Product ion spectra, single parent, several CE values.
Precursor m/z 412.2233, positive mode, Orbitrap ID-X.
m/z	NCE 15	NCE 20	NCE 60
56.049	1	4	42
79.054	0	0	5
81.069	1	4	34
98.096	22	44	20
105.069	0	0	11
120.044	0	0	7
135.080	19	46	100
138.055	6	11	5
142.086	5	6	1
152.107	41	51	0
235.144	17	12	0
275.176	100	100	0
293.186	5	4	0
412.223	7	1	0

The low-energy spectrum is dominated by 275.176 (C16H23N2O2+), the high-energy spectrum by 135.080 (C9H11O+).
Adduct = [M+H]+
Formula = C23H29N3O4
Smiles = COc1ccc(CCNC(=O)NC2CCCC(OC(=O)Nc3ccccc3)C2)cc1
